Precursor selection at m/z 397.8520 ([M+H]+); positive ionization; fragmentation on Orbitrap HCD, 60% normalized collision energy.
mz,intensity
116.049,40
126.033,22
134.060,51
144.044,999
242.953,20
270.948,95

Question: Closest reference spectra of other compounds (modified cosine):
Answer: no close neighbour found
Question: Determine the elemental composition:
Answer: C9H5I2NO
Question: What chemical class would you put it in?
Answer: Haloquinolines
Question: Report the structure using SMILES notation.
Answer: Oc1c(I)cc(I)c2cccnc12
Question: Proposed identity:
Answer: iodoquinol
